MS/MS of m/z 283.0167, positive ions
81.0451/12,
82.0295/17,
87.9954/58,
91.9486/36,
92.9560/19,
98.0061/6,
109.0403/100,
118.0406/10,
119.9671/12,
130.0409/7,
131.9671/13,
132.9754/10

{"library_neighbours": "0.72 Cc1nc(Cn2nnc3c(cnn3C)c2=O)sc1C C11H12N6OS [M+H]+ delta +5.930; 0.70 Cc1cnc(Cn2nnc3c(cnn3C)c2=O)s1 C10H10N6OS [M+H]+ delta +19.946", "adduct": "[M+H]+", "candidate_formulas": "C9H7ClN6OS (+1.3 ppm), C8H12Cl2N4OS (-5.2 ppm), C5H13Cl2FN4O2S (-9.2 ppm); 59 CHNOPSFCl formulas within 10 ppm", "formula": "C9H7ClN6OS", "groups": "pyrazole, thiazole, aryl chloride", "smiles": "Cn1ncc2c(=O)n(Cc3ncc(Cl)s3)nnc21", "instrument": "Bruker timsTOF Pro 2", "collision_energy": "60 eV"}
